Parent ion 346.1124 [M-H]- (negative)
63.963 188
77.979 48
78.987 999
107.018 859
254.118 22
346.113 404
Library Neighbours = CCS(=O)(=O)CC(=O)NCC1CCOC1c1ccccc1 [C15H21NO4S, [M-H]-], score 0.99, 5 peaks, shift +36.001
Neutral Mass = 347.1191
Formula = C18H21NO4S
Smiles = CCS(=O)(=O)CC(=O)NC(C)c1ccc(Oc2ccccc2)cc1
Instrument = Bruker timsTOF Pro 2
Collision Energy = 20/40/60 eV combined
Ccs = 190.1
